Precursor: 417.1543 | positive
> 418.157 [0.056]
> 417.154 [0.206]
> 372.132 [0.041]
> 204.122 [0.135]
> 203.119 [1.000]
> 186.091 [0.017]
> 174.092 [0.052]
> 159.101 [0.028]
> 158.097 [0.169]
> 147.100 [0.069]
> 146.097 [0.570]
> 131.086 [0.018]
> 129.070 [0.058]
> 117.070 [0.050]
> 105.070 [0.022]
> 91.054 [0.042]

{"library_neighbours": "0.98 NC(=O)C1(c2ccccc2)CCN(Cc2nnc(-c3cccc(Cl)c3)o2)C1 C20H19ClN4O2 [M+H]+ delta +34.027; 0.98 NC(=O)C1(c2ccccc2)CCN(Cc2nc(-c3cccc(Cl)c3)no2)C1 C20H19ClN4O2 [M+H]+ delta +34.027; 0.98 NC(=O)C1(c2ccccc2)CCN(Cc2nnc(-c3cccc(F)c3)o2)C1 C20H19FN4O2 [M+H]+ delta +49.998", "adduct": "[M+H]+", "neutral_mass": "416.1460", "candidate_formulas": "C21H19F3N4O2 (+2.4 ppm), C17H24F4O7 (+2.9 ppm), C9H25F4N8O2PS (-5.9 ppm); 181 CHNOPSFCl formulas within 10 ppm", "formula": "C21H19F3N4O2", "fragments": "372.132 C20H17F3N3O+, 174.092 C11H12NO+, 158.097 C11H12N+, 129.070 C10H9+, 117.070 C9H9+, 91.054 C7H7+", "neutral_losses": "CH3NO (formamide (or NH3 + CO)) to 372.132", "smiles": "NC(=O)C1(c2ccccc2)CCN(Cc2nc(-c3ccc(C(F)(F)F)cc3)no2)C1", "instrument": "Bruker timsTOF Pro 2", "collision_energy": "20/40/60 eV combined", "ccs": "202.1"}
